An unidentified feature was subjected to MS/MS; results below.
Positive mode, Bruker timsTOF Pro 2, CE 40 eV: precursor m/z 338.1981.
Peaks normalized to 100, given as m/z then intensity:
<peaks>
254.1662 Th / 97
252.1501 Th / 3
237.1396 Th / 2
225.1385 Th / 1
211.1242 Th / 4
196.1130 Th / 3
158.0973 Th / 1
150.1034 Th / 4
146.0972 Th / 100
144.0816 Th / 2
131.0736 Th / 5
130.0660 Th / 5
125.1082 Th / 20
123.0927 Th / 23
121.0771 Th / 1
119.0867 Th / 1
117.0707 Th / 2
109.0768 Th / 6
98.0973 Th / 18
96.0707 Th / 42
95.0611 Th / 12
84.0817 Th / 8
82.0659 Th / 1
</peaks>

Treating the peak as [M+H]+ leaves a neutral of 338.1981 - 1.0073 = 337.1908 Da.
For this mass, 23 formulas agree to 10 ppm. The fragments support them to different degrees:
C19H23N5O +1.7 ppm, 88%
C16H24FN5O2 -1.7 ppm, 58%
C17H28N3O2P -3.2 ppm, 58%
The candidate C19H23N5O wins on explained fragment intensity; error +1.7 ppm, RDBE 11.
Diagnostic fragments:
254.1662 C16H20N3+, loss of C3H4N2O
146.0972 C10H12N+, loss of C9H12N4O
131.0736 C9H9N+, loss of C10H15N4O
130.0660 C9H8N+, loss of C10H16N4O
125.1082 C7H13N2+, loss of C12H11N3O
123.0927 C7H11N2+, loss of C12H13N3O
109.0768 C6H9N2+, loss of C13H15N3O
96.0707 C5H8N2+, loss of C14H16N3O
95.0611 C5H7N2+, loss of C14H17N3O
Matched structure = 3-(5-methyl-1,3,4-oxadiazol-2-yl)-2-[3-(1-methyl-1H-imidazol-5-yl)propyl]-1,2,3,4-tetrahydroisoquinoline, C19H23N5O, Cc1nnc(C2Cc3ccccc3CN2CCCc2cncn2C)o1
